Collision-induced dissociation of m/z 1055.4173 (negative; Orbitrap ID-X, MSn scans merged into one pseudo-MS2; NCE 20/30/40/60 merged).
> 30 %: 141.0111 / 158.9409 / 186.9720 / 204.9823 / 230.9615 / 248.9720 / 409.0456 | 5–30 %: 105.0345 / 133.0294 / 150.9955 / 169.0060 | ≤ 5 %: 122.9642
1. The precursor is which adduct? [M-H]-
2. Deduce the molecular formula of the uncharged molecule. C52H74Cl2O18
3. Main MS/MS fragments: 248.9720 C9H7Cl2O4-, 230.9615 C9H5Cl2O3-, 204.9823 C8H7Cl2O2-
4. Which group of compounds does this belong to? Phenylpropanoids and polyketides > Macrolides and analogues
5. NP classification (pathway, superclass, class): Polyketides / Macrolides / Ansa macrolides
6. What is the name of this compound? Fidaxomicin
7. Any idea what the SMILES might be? C1(OC)C(OCC2=CC=CCC(O)C(C)=CC(CC)C(OC3OC(C)(C)C(OC(=O)C(C)C)C(O)C3O)C(C)=CC(C)=CCC(C(C)O)OC2=O)OC(C)C(OC(=O)c2c(O)c(Cl)c(O)c(Cl)c2CC)C1O
